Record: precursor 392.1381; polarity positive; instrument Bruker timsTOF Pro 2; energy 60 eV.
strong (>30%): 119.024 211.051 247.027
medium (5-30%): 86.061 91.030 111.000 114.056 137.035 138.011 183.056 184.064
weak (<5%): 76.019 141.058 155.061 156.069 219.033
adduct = [M+H]+
formula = C19H22ClN3O4
fragments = 247.027 C12H8ClN2O2+; 211.051 C12H7N2O2+; 183.056 C11H7N2O+; 137.035 C6H5N2O2+; 119.024 C6H3N2O+; 114.056 C5H8NO2+; 91.030 C5H3N2+; 86.061 C4H8NO+
smiles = COCCC1COCCN1C(=O)Nc1ccnc(Oc2ccccc2Cl)c1
